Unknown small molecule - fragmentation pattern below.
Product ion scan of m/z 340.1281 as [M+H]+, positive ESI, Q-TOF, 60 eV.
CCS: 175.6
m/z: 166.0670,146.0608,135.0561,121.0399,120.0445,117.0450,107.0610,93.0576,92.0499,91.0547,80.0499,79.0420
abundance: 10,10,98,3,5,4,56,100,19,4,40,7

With [M+H]+ as the ion type, we get M = 340.1281 - 1.0073 = 339.1208.
Formula: C16H16F3N3O2, +4.0 ppm, RDBE 9 (one of 61 candidates at 10 ppm).
Fragment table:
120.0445 C7H6NO+, loss of C9H11F3N2O
117.0450 C7H5N2+, loss of C9H12F3NO2
93.0576 C6H7N+, loss of C10H10F3N2O2
92.0499 C6H6N+, loss of C10H11F3N2O2
91.0547 C7H7+, loss of C9H10F3N3O2
80.0499 C5H6N+, loss of C11H11F3N2O2
79.0420 C5H5N+, loss of C11H12F3N2O2
The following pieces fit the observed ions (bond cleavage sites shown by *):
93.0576 *Cc1ccncc1
92.0499 *Cc1ccncc1
80.0499 *c1ccncc1
79.0420 *c1ccncc1
Final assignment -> 1-[(pyridin-4-yl)methyl]-3-{2-[2-(trifluoromethyl)phenoxy]ethyl}urea, C16H16F3N3O2, O=C(NCCOc1ccccc1C(F)(F)F)NCc1ccncc1
